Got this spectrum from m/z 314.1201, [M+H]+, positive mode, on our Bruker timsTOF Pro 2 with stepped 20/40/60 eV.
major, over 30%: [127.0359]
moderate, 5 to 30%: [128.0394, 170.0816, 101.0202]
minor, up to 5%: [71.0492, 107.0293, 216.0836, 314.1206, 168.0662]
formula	C15H17F2NO4
smiles	c1cc(CN(CCC(=O)O)C(=O)C2CCCO2)cc(F)c1F
name	3-{N-[(3,4-difluorophenyl)methyl]-1-(oxolan-2-yl)formamido}propanoic acid
